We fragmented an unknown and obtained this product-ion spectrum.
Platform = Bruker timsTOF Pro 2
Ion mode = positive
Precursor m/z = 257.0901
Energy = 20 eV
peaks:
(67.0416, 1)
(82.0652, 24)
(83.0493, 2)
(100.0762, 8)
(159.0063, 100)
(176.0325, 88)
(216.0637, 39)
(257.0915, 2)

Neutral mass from [M+H]+: 257.0901 - 1.0073 = 256.0828 Da.
Within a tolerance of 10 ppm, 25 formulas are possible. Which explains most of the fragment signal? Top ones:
C12H11F3N2O +1.9 ppm, 100%
C10H16N4S2 +4.6 ppm, 100%
C14H12N2O3 -7.7 ppm, 100%
Both C12H11F3N2O and C10H16N4S2 annotate the same product ions, yet the formula is C12H11F3N2O (+1.9 ppm, RDBE 7).
Can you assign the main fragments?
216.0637 C10H9F3NO+, loss of C2H3N
176.0325 C7H5F3NO+, loss of C5H7N
159.0063 C7H2F3O+, loss of C5H10N2
100.0762 C5H10NO+, loss of C7H2F3N
82.0652 C5H8N+, loss of C7H4F3NO
Final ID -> CCC(CC#N)NC(=O)c1cc(F)c(F)cc1F | C12H11F3N2O
